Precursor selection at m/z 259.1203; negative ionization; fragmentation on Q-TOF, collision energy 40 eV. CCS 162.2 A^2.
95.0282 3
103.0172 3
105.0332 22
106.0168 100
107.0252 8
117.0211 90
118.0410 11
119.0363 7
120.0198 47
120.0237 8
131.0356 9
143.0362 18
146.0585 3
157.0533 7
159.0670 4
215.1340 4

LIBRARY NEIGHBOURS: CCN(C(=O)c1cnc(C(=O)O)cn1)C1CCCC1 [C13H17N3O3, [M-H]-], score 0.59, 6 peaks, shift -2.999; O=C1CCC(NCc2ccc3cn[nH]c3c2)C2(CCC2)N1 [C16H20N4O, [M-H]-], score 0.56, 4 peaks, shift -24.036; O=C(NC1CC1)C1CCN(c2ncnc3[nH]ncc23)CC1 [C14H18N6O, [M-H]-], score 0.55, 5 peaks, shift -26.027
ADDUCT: [M-H]-
CANDIDATE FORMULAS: C13H16N4O2 (+1.0 ppm), C13H24OS2 (+2.8 ppm), C7H18F2N4O4 (-7.8 ppm); 11 CHNOPSFCl formulas within 10 ppm
FORMULA: C13H16N4O2
GROUPS: amide; nitrile; pyrimidine
SMILES: c1(C#N)cncn(CC(=O)N2CCCCCC2)c1=O
